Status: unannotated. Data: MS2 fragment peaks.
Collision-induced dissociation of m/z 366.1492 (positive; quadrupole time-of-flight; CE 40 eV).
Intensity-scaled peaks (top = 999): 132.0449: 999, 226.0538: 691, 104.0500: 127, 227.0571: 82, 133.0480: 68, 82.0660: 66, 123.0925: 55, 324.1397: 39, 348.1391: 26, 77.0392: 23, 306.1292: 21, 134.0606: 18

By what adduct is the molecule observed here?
[M+H]+
Which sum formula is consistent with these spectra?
C17H23N3O4S
Which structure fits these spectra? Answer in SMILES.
N1CC2CCC(CC1=O)N2C(=O)c1ccc(CNS(=O)(=O)CC)cc1
Which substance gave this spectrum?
N-[(4-{4-oxo-3,9-diazabicyclo[4.2.1]nonane-9-carbonyl}phenyl)methyl]ethane-1-sulfonamide
